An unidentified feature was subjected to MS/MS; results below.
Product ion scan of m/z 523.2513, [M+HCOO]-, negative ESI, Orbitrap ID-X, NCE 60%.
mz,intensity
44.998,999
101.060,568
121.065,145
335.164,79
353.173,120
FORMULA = C27H36F2O5
CLASS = Pregnane steroids
SMILES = CCCCC(=O)OCC(=O)C1C(C)CC2C3CC(F)C4=CC(=O)C=CC4(C)C3(F)C(O)CC21C
NAME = diflucortolone valerate
